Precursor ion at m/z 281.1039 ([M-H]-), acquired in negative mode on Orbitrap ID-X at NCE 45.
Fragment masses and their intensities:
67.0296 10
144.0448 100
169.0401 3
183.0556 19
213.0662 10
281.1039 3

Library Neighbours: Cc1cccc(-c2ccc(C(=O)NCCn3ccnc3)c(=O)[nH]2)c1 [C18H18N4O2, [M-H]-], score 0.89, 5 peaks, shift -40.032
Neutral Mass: 282.1117
Formula: C15H14N4O2
Precursor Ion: C15H13N4O2-
Fragments: 183.0556 C11H7N2O-; 144.0448 C9H6NO-; 67.0296 C3H3N2-
Groups: amide, benzene ring, pyridine, imidazole
Name: EiM08-40244
Smiles: c12ccccc1c(C(=O)NCCn1ccnc1)c[nH]c2=O
